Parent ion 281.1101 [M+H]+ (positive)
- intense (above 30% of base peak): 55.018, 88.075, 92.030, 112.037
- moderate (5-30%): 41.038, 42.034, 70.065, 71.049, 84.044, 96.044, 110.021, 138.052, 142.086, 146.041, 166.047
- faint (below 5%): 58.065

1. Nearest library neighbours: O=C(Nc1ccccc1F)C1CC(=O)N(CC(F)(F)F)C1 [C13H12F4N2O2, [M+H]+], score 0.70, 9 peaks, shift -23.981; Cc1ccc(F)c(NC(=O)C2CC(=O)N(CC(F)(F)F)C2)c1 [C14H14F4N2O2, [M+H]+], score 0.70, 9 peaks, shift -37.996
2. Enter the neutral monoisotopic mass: 280.1035
3. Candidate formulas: C7H14F2N8S (-0.7 ppm), C6H16ClF3N6O (+0.7 ppm), C11H15F3N2O3 (-2.3 ppm), C9H15ClF2N6 (+4.8 ppm); 16 CHNOPSFCl formulas within 5 ppm
4. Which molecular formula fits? C11H15F3N2O3
5. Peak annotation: 142.086 C7H12NO2+; 112.037 C3H5F3N+; 92.030 C3H4F2N+; 88.075 C4H10NO+; 55.018 C3H3O+
6. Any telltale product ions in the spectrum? 70.065 = pyrrolinium (proline/pyrrolidine immonium)
7. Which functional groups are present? amide, lactam, alcohol, trifluoromethyl
8. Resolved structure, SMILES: O=C1CC(C(=O)N2CC(CO)C2)CN1CC(F)(F)F
9. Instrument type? Orbitrap ID-X
10. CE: NCE 60%
